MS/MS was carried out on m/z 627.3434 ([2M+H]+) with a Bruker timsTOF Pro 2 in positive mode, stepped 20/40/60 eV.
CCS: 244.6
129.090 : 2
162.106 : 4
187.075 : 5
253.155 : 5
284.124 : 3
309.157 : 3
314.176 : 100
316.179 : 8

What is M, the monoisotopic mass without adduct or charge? 313.1678. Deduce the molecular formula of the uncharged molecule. C19H23NO3. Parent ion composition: C38H47N2O6+. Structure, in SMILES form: Cc1ccc(C)c2c(C)c(C(=O)N3CC4(CCOCC4)C3)oc12. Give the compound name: 2-(3,4,7-trimethyl-1-benzofuran-2-carbonyl)-7-oxa-2-azaspiro[3.5]nonane.
